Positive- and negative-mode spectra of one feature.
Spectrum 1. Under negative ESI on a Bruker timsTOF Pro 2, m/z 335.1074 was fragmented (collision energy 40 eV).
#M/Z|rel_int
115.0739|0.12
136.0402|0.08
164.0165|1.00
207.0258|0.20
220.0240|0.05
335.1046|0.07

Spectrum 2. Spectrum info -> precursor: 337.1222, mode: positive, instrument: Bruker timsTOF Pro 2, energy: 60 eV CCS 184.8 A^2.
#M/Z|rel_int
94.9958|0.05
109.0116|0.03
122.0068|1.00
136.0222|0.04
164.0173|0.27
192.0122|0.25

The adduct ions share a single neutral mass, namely 336.1147 from 335.1074 as [M-H]-; 336.1149 from 337.1222 as [M+H]+.
Q: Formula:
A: C16H20N2O4S
Q: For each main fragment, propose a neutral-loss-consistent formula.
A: from the [M-H]- precursor, 164.0165 C8H6NOS-; 136.0402 C7H6NO2-; 115.0739 C6H11O2-
Q: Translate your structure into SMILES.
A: O=C(O)C(CNC(=O)c1ccc2c(c1)NC(=O)CS2)CC(C)C
